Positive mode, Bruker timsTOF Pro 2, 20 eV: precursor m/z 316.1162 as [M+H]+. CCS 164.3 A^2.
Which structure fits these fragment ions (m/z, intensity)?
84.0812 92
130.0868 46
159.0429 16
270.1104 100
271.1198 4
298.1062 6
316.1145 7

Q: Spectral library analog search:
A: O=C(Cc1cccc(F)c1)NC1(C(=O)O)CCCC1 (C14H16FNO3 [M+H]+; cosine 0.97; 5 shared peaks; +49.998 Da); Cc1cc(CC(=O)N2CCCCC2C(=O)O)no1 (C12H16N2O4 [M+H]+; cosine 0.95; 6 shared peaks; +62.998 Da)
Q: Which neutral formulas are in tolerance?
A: C8H16F3N7OS (0.0 ppm), C11H22ClNO7 (+1.4 ppm), C15H16F3NO3 (+2.2 ppm), C8H22ClN7S2 (+7.2 ppm), C10H17N7O3S (-7.7 ppm); 50 CHNOPSFCl formulas within 10 ppm
Q: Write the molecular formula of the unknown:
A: C15H16F3NO3
Q: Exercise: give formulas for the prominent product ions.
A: 298.1062 C15H15F3NO2+; 271.1198 C14H16F3NO+; 270.1104 C14H15F3NO+; 130.0868 C6H12NO2+; 84.0812 C5H10N+
Q: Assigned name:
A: 1-{2-[3-(trifluoromethyl)phenyl]acetamido}cyclopentane-1-carboxylic acid
Q: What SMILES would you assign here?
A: C(C(=O)NC1(C(=O)O)CCCC1)c1cccc(C(F)(F)F)c1
